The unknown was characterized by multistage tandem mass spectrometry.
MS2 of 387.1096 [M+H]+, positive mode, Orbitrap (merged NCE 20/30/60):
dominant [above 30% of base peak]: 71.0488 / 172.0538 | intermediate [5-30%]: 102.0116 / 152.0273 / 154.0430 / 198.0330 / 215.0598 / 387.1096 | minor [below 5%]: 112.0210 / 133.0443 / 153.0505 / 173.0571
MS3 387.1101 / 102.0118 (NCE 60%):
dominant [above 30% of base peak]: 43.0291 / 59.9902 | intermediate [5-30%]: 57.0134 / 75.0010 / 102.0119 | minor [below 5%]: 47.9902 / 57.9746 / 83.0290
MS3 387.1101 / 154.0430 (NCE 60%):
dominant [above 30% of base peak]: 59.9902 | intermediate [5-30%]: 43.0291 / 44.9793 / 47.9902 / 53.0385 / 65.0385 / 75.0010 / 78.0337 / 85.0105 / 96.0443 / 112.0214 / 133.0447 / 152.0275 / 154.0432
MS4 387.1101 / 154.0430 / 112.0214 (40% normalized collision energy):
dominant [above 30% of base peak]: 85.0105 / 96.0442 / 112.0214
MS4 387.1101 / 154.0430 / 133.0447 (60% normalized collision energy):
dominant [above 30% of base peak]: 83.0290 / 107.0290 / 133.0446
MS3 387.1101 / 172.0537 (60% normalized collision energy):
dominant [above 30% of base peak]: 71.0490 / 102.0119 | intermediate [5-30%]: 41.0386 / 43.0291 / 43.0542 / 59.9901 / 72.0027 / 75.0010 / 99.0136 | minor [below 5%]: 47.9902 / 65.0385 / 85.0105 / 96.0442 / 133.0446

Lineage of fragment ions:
C16H18F3N4O2S+, minus C14H14F3NO2 gives C2H4N3S+
C16H18F3N4O2S+, minus C10H10F3NO2 gives C6H8N3S+, minus CH2N2 gives C5H6NS+
C16H18F3N4O2S+, minus C10H8F3NO gives C6H10N3OS+
What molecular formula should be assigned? C16H17F3N4O2S. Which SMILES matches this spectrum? CC(NC(=O)Nc1nnc(C2CCCO2)s1)c1cccc(C(F)(F)F)c1.
